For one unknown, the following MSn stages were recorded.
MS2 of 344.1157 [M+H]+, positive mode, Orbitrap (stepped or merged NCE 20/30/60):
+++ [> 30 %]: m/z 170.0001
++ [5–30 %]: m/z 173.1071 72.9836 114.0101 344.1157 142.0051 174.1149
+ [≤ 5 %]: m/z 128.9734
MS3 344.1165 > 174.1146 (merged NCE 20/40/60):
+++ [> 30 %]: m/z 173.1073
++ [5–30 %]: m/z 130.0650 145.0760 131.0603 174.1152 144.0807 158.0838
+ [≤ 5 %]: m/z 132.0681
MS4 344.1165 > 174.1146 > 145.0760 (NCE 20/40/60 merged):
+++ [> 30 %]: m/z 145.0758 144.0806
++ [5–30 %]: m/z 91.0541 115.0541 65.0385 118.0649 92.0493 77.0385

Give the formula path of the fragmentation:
C18H19ClN3O2+ -(C7H5ClNO2)-> C11H14N2+ -(C2H5)-> C9H9N2+
{"formula": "C18H18ClN3O2", "smiles": "COc1ncc(C(=O)N2CCN(C3CC3)c3ccccc32)cc1Cl"}
